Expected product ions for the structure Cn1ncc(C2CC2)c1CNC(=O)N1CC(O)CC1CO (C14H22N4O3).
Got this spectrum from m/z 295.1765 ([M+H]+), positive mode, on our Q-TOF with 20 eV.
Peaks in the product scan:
peaks = [(118.087, 8, "C5H12NO2+"), (123.092, 100, "C7H11N2+"), (135.092, 13, "C8H11N2+"), (144.066, 57, "C6H10NO3+"), (173.093, 8, "C7H13N2O3+"), (178.098, 11, "C9H12N3O+"), (295.177, 8, "C14H23N4O3+")]
CCS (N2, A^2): 170.1
